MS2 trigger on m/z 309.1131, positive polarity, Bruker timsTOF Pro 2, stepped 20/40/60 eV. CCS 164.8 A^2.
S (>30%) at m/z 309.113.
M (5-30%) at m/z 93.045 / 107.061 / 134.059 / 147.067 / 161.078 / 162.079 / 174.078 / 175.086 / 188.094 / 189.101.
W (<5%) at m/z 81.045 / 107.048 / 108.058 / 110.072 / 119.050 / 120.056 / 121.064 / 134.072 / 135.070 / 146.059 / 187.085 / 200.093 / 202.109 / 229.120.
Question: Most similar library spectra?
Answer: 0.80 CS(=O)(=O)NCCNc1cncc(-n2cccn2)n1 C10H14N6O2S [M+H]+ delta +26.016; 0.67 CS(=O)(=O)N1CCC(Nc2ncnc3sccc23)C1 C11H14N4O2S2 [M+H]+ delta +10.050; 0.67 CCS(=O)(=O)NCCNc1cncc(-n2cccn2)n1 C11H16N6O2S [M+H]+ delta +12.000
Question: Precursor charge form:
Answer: [M+H]+
Question: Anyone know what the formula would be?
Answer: C12H16N6O2S
Question: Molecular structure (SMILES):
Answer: CS(=O)(=O)N1CCN(c2cncc(-n3cccn3)n2)CC1
